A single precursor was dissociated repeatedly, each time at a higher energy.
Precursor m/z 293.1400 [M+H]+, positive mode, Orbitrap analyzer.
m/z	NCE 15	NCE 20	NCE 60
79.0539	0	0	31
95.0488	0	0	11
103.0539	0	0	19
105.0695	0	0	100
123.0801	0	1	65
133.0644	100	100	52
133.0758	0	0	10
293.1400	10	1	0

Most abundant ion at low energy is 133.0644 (C9H9O+); at high energy it is 105.0695 (C8H9+).
- Write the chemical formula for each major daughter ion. 133.0644 C9H9O+, 105.0695 C8H9+, 103.0539 C8H7+, 79.0539 C6H7+
- Which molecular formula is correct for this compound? C17H16N4O
- Structure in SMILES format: Cc1cc(C)cc(C(=O)Nc2ccccc2-c2ncn[nH]2)c1
